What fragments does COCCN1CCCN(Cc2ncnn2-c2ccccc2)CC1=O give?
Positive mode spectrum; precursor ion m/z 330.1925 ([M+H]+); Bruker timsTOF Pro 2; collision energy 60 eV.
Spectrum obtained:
70.0659=6.6; 72.0816=6.4; 77.0391=7.2; 80.0501=4.8; 82.0657=24.1; 84.0815=15.5; 86.0608=16.1; 86.0970=4.4; 100.0767=7.4; 102.0923=41.6; 104.0501=10.2; 112.1001=12.8; 114.0920=100.0; 116.1075=2.9; 117.0579=5.2; 131.0610=54.8; 146.0719=4.9; 157.0645=5.6; 157.1343=8.5; 158.0722=73.0
